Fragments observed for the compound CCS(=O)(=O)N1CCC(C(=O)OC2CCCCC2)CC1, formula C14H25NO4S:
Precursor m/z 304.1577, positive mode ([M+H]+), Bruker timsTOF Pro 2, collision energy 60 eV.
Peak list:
67.042 5 C4H5N+
80.050 4 C5H6N+
82.065 100 C5H8N+
84.081 32 C5H10N+
86.061 5
94.065 4 C6H8N+
112.076 6 C6H10NO+
128.071 18 C6H10NO2+
Ion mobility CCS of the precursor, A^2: 174.8
